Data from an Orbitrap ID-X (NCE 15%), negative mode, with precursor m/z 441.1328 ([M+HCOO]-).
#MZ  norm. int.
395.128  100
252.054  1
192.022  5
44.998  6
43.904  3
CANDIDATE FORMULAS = C12H27Cl2FN4O5 (+0.9 ppm), C21H21ClN4O2 (-1.8 ppm), C14H21ClN10S (-3.5 ppm), C10H25FN4O9S (+5.0 ppm); 82 CHNOPSFCl formulas within 5 ppm
FORMULA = C21H21ClN4O2
FRAGMENTS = 395.128 C21H20ClN4O2-; 192.022 C10H7ClNO-
GROUPS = lactam, urea, benzene ring, indole, aryl chloride
SMILES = Cc1cc2cc(CNC(=O)NC3CC(=O)N(c4ccc(Cl)cc4)C3)ccc2[nH]1
